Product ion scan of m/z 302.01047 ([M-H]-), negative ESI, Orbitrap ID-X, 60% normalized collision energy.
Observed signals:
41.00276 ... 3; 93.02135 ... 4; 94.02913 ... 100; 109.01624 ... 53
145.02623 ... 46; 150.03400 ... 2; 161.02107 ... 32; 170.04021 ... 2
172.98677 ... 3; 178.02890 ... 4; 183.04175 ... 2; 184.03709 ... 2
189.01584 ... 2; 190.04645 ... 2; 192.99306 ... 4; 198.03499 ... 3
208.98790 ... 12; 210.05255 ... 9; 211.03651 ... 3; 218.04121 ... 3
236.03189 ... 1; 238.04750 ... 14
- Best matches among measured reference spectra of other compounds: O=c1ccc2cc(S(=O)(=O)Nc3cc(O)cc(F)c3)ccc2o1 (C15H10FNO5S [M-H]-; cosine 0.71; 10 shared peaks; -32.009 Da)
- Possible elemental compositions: C12H8F3NO3S (+0.2 ppm), C14H6FNO6 (-0.6 ppm), C10H5N7O3S (+1.0 ppm), C8H7F2N7S2 (+1.7 ppm), C9H6F5NO5 (+3.7 ppm); 29 CHNOPSFCl formulas within 5 ppm
- Based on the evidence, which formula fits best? C12H8F3NO3S
- Assign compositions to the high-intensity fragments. 145.02623 C7H4F3-; 94.02913 C5H4NO-; 93.02135 C5H3NO-
- From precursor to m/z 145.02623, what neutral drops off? C5H3NO3S
- Common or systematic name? 6-{[3-(trifluoromethyl)phenyl]sulfonyl}-3-pyridinol
- SMILES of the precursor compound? O=S(=O)(c1cccc(C(F)(F)F)c1)c1ccc(O)cn1
